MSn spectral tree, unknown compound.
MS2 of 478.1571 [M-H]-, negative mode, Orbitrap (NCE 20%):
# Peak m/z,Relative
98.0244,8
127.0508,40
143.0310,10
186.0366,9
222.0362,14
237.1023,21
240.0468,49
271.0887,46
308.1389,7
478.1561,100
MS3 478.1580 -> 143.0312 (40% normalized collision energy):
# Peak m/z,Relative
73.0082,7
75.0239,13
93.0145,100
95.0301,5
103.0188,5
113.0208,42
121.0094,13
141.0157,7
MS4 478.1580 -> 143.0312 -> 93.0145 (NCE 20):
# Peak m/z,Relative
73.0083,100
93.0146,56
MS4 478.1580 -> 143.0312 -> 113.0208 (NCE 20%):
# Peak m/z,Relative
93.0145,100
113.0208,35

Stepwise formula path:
C26H22F2N3O4- -(C19H17N3O3)-> C7H5F2O- -(CH3FO)-> C6H2F-
C26H22F2N3O4- -(C19H17N3O3)-> C7H5F2O- -(CH2O)-> C6H3F2-
What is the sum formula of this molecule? C26H23F2N3O4. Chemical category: Amino acids, peptides, and analogues. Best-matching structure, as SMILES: CC(NC(=O)C(O)c1cc(F)cc(F)c1)C(=O)NC1C(=O)N(C)c2ccccc2-c2ccccc21.
